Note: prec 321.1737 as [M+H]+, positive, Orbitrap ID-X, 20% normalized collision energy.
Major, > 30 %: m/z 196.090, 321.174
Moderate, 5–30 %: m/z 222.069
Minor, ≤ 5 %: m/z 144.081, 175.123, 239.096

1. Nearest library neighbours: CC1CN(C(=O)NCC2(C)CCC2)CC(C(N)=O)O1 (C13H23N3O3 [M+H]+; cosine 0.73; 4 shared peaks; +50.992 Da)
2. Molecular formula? C16H24N4OS
3. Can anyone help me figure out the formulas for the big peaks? 239.096 C10H15N4OS+; 222.069 C10H12N3OS+; 196.090 C9H14N3S+
4. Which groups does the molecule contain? urea; pyrrolidine; thiazole
5. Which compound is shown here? N-cyclohexyl-5-(1,3-thiazol-2-yl)-octahydropyrrolo[3,4-c]pyrrole-2-carboxamide
6. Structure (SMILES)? O=C(NC1CCCCC1)N1CC2CN(c3nccs3)CC2C1
